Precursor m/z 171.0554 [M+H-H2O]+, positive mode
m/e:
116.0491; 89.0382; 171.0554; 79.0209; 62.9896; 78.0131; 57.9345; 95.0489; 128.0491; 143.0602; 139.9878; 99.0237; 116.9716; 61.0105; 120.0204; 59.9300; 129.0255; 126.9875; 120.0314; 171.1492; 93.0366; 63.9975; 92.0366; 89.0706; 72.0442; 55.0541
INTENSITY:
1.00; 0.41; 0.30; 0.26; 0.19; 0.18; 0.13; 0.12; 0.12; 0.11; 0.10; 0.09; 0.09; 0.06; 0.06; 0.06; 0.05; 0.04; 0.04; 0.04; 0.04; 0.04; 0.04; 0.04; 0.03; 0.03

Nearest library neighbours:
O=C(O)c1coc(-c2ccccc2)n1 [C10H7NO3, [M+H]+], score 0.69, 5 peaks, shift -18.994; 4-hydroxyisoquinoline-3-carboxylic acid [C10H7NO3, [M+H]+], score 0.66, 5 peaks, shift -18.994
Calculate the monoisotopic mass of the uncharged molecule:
188.0586
Which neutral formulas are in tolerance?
C10H8N2O2 (+0.6 ppm), C7H12ClF3 (+3.9 ppm), C5H11F3N2S (-4.3 ppm)
Proposed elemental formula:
C10H8N2O2
Identify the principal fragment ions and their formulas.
143.0602 C9H7N2+; 128.0491 C9H6N+
RDB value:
8
Which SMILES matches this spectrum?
O=C(O)c1cnc(-c2ccccc2)[nH]1
Instrument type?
Orbitrap ID-X
Energy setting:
merged NCE 20/45/60
